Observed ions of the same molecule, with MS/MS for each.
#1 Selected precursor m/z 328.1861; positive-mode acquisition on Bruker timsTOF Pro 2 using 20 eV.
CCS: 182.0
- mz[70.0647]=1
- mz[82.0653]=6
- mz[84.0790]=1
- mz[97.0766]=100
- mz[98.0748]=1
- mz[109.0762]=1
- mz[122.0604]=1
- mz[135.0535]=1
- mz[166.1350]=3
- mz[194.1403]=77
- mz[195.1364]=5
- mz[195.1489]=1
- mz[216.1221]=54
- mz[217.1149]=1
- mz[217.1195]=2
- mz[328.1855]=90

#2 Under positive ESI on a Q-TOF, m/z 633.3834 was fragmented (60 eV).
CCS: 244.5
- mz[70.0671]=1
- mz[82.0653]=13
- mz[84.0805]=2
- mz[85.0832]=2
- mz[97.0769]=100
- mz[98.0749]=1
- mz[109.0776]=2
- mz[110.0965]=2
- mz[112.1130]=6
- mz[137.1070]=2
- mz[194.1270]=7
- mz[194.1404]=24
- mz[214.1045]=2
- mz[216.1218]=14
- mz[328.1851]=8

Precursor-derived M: 305.1969 from 328.1861 as [M+Na]+, 305.1971 from 633.3834 as [2M+Na]+.
formula	C14H23N7O
fragments	from the [M+Na]+ precursor, 216.1221 C9H15N5Na+, 194.1403 C9H16N5+, 166.1350 C9H16N3+, 97.0766 C5H9N2+, 82.0653 C5H8N+
smiles	CCCn1nnnc1CN1CCCC1c1noc(C(C)C)n1
